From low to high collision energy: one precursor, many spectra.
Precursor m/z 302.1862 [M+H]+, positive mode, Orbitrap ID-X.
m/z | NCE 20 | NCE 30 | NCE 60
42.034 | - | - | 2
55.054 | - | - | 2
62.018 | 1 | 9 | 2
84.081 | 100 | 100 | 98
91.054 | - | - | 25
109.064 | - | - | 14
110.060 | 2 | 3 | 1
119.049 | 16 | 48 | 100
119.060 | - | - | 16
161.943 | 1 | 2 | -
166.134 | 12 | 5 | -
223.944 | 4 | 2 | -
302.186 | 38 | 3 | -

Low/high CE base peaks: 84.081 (C5H10N+) / 119.049 (C8H7O+).
Q: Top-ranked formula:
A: C17H23N3O2
Q: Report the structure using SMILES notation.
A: Cc1ccc(C(=O)N2CCN(C(=O)CN3CCCC3)C2)cc1
